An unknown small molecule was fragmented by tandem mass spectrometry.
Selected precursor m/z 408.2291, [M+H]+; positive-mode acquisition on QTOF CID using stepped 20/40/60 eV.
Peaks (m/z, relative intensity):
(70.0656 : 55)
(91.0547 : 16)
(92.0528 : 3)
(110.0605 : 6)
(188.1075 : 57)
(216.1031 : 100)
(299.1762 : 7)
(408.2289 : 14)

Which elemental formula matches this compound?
C24H29N3O3
Structure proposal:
Cc1cccnc1OC1CCN(C(=O)C2CCCN2C(=O)Cc2ccccc2)CC1
